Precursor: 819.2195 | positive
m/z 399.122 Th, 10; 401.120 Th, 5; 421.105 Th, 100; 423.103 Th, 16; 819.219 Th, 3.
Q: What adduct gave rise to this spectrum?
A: [2M+Na]+
Q: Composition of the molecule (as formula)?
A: C20H19ClN4O3
Q: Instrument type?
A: Bruker timsTOF Pro 2
Q: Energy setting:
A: stepped 20/40/60 eV
Q: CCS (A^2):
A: 273.8
